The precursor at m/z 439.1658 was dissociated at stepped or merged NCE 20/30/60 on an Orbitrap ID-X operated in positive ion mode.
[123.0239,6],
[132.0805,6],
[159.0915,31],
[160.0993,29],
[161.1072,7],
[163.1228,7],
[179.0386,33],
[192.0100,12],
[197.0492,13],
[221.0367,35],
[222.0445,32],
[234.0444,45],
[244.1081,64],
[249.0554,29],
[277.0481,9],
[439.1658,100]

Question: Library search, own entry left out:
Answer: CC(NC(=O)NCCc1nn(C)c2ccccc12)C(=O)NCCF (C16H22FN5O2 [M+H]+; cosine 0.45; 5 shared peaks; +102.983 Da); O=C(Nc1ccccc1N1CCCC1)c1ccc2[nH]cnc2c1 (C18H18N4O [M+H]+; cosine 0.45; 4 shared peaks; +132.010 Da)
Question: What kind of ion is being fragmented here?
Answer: [M+H]+
Question: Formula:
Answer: C20H22N8O2S
Question: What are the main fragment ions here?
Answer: 249.0554 C9H9N6OS+; 234.0444 C9H8N5OS+; 163.1228 C10H15N2+; 161.1072 C10H13N2+; 160.0993 C10H12N2+; 159.0915 C10H11N2+; 132.0805 C9H10N+
Question: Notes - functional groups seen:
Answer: amide; aniline nitrogen; benzene ring; piperazine; thiazole; pyrimidine
Question: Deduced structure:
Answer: CN(C)c1nc2ncn3c(=O)n(CC(=O)N4CCN(c5ccccc5)CC4)nc3c2s1
